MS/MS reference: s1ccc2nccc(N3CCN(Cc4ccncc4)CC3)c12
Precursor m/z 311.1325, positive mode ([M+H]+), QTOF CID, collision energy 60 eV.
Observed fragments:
+++ (>30%) | 135.0142 [C7H5NS+] 163.0331 [C8H7N2S+]
++ (5-30%) | 92.0499 [C6H6N+] 134.0063 [C7H4NS+] 136.0216 [C7H6NS+] 149.0298 150.0354 165.0326 177.0485 [C9H9N2S+]
+ (<5%) | 80.0500 [C5H6N+] 151.0278 191.0644 [C10H11N2S+]
Ion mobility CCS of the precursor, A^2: 176.7
